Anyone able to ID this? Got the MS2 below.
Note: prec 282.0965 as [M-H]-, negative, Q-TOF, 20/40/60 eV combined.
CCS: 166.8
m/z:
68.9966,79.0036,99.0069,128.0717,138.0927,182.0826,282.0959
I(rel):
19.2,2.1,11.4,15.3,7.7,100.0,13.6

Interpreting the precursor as [M-H]- gives M = 282.0965 + 1.0073, i.e. 283.1038 Da.
Within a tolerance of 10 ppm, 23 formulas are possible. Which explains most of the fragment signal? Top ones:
C11H16F3NO4 +2.2 ppm, 100%
C9H13N7O4 +3.1 ppm, 100%
C8H18ClN5O4 -3.4 ppm, 100%
C11H19F2NO3S -5.6 ppm, 100%
C13H17NO6 -6.4 ppm, 100%
Peak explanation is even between C11H16F3NO4 and C9H13N7O4. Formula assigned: C11H16F3NO4 (+2.2 ppm, RDBE 3).
Can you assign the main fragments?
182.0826 C9H12NO3-, loss of C2H3F3O
138.0927 C8H12NO-, loss of C3H3F3O3
128.0717 C6H10NO2-, loss of C5H5F3O2
99.0069 C2H2F3O-, loss of C9H13NO3
68.9966 CF3-, loss of C10H15NO4
Each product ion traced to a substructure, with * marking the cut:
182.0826 *CCC(=O)N1CCC(C(=O)O)CC1
138.0927 *CCC(=O)N1CCC(*)CC1
128.0717 *N1CCC(C(=O)O)CC1
99.0069 *OCC(F)(F)F
Identification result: 1-[3-(2,2,2-trifluoroethoxy)propanoyl]piperidine-4-carboxylic acid (C11H16F3NO4) with SMILES O=C(O)C1CCN(C(=O)CCOCC(F)(F)F)CC1.
